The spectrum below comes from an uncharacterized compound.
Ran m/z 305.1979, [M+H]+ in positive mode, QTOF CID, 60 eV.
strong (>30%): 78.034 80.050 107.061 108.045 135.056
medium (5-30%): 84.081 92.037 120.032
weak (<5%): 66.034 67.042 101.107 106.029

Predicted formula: C16H24N4O2. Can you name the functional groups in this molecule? amide, pyridine, pyrrolidine. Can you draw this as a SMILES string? CNc1ncccc1C(=O)N1CC(C)C(NC(=O)C(C)C)C1. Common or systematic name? 2-methyl-N-[(3R,4R)-4-methyl-1-[2-(methylamino)pyridine-3-carbonyl]pyrrolidin-3-yl]propanamide.
